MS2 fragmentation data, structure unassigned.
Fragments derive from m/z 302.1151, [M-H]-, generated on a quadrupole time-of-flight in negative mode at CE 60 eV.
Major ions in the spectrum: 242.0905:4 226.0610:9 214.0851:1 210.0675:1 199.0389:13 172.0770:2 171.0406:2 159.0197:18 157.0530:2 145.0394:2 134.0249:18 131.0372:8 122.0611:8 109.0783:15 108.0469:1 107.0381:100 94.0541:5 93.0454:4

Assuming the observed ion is [M-H]-, M is 302.1151 + 1.0073 = 303.1224 Da.
37 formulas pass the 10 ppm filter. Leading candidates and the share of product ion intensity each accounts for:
C15H17N3O4 +1.6 ppm, 98%
C12H18FN3O5 -2.2 ppm, 90%
C9H18N7O3P +5.0 ppm, 91%
C13H14FN7O -6.6 ppm, 99%
C13H16F3N3O2 +9.6 ppm, 90%
Equal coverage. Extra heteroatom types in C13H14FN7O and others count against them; C15H17N3O4 stands (+1.6 ppm, RDBE 9).
Explained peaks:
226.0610 C12H8N3O2-, loss of C3H8O2
134.0249 C7H4NO2-, loss of C8H12N2O2
122.0611 C7H8NO-, loss of C8H8N2O3
109.0783 C6H9N2-, loss of C9H7NO4
107.0381 C6H5NO-, loss of C9H11N2O3
94.0541 C5H6N2-, loss of C10H10NO4
93.0454 C5H5N2-, loss of C10H11NO4
All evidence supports C15H17N3O4 with the connectivity COc1cc(NC(=O)c2cc(C(C)C)[nH]n2)ccc1C(=O)O.
